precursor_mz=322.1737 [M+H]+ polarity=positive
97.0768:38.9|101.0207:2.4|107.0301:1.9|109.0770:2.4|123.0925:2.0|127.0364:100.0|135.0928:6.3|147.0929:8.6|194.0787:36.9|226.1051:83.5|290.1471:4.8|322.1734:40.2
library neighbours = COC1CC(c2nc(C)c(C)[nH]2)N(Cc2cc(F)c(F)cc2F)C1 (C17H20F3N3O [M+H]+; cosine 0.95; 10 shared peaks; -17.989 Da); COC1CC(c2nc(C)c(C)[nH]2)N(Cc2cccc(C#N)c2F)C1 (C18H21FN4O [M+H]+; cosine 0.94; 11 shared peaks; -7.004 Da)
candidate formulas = C12H27N5OS2 (+2.2 ppm), C11H23F4N3O3 (-3.5 ppm), C17H21F2N3O (+3.6 ppm), C14H28ClN3OS (+7.0 ppm), C16H29ClFNS (-9.0 ppm); 26 CHNOPSFCl formulas within 10 ppm
formula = C17H21F2N3O
neutral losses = CH4O (methanol) to 290.1471
smiles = COC1CC(c2nc(C)c(C)[nH]2)N(Cc2cc(F)ccc2F)C1
instrument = Bruker timsTOF Pro 2
collision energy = 20/40/60 eV combined
